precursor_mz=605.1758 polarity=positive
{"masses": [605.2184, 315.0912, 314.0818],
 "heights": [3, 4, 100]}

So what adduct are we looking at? [2M+Na]+. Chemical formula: C15H17NO3S. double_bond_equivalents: 8. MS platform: Bruker timsTOF Pro 2. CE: 20 eV. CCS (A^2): 222.6.
